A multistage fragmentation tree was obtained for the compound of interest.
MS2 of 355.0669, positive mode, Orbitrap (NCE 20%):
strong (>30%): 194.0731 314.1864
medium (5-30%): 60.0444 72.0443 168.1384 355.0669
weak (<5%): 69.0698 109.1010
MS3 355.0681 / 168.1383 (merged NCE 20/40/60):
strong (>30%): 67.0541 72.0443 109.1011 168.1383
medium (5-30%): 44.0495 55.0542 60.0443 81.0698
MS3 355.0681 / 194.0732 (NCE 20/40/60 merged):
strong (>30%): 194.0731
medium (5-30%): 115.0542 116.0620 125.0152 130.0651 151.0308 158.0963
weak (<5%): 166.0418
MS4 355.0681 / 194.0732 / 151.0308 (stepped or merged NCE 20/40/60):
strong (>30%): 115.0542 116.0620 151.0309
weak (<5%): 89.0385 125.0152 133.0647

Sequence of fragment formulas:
C16H17ClFN2O2S+, minus C5H4FNO2S gives C11H13ClN+, minus C2H5N gives C9H8Cl+
1. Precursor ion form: [M+H]+
2. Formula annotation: C16H16ClFN2O2S
3. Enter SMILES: c1(F)cncc(S(=O)(=O)N2CCCC2Cc2ccccc2Cl)c1
